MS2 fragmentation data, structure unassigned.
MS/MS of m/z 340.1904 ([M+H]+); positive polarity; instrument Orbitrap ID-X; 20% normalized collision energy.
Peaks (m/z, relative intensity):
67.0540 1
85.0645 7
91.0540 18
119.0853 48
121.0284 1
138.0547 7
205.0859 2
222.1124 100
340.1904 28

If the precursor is [M+H]+, then M = 340.1904 - 1.0073 = 339.1831 Da.
A 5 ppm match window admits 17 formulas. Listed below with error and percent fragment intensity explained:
C21H25NO3 -0.9 ppm, 100%
C14H25N7OS -3.0 ppm, 96%
C18H26FNO4 -4.3 ppm, 100%
Parsimony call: C21H25NO3 (-0.9 ppm, RDBE 10) beats C18H26FNO4, which covers the fragments equally but needs more heteroatom kinds.
Major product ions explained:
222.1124 C12H16NO3+, loss of C9H10
138.0547 C7H8NO2+, loss of C14H18O
119.0853 C9H11+, loss of C12H15NO3
91.0540 C7H7+, loss of C14H19NO3; benzyl/tropylium
85.0645 C5H9O+, loss of C16H17NO2
Assigned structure CCC(NC(=O)c1ccc(OCC2CCCO2)cc1)c1ccccc1; molecular formula C21H25NO3.
